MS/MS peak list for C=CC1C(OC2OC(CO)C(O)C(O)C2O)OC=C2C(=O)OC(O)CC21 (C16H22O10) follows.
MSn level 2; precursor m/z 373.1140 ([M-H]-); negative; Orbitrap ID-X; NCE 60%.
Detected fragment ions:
41.0028 3 C2HO-
44.9976 2 CHO2-
59.0132 100 C2H3O2-
69.0339 29 C4H5O-
71.0132 34 C3H3O2-
85.0288 8 C4H5O2-
89.0237 14 C3H5O3-
93.0339 6 C6H5O-
95.0131 4 C5H3O2-
97.0288 38 C5H5O2-
101.0237 7 C4H5O3-
105.0340 3 C7H5O-
113.0237 6 C5H5O3-
123.0444 8 C7H7O2-
